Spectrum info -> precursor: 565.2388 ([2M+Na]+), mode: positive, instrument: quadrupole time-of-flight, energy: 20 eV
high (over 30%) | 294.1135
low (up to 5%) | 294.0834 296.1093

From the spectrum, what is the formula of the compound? C13H21NO3S
